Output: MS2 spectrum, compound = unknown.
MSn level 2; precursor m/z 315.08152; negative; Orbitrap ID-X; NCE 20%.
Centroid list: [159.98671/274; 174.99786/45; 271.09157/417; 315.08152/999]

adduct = [M-H]-
formula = C13H17FN2O4S
smiles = CCC1(C(=O)O)CCN(S(=O)(=O)c2cncc(F)c2)CC1
